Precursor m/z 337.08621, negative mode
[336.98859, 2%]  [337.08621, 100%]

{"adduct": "[M-H]-", "neutral_mass": "338.0936", "candidate_formulas": "C15H18N2O5S (-0.5 ppm), C9H16F5N4O2P (+1.1 ppm), C8H21ClF2N6S2 (+2.7 ppm), C21H13F3O (+4.8 ppm); 49 CHNOPSFCl formulas within 5 ppm", "formula": "C15H18N2O5S", "precursor_ion": "C15H17N2O5S-", "instrument": "Orbitrap ID-X", "collision_energy": "NCE 20"}
